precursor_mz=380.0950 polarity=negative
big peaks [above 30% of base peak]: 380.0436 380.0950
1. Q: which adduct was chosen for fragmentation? [M+Cl]-
2. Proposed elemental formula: C18H20ClN3O2
3. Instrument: Orbitrap ID-X
4. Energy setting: NCE 15
